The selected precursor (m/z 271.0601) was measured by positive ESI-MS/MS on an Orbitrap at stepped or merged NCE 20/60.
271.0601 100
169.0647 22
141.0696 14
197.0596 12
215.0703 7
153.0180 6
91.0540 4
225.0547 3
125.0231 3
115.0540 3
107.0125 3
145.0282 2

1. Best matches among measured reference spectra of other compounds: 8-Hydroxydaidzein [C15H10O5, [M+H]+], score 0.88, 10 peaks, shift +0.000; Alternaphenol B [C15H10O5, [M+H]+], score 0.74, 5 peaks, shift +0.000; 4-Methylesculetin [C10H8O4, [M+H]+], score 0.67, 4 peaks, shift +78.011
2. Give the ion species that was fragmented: [M+H]+
3. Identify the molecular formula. C15H10O5
4. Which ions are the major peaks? 225.0547 C14H9O3+
5. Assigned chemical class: Phenylpropanoids and polyketides / Isoflavonoids
6. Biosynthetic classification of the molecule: Shikimates and Phenylpropanoids / Isoflavonoids
7. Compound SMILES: O=c1c(-c2ccc(O)cc2)coc2cc(O)c(O)cc12
8. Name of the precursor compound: 6,7,4'-Trihydroxyisoflavone
